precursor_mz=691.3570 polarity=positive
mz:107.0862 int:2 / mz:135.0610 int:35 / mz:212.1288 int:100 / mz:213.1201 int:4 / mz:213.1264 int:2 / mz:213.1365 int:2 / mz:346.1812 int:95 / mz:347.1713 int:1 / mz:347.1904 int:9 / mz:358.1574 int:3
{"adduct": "[2M+H]+", "formula": "C20H24FNO3", "precursor_ion": "C40H49F2N2O6+", "fragments": "346.1812 C20H25FNO3+; 135.0610 C9H8F+", "smiles": "COC(=O)C12CCC(C(=O)NC3CCc4ccc(F)cc43)(CC1)CC2", "instrument": "Bruker timsTOF Pro 2", "collision_energy": "stepped 20/40/60 eV", "ccs": "274.4"}
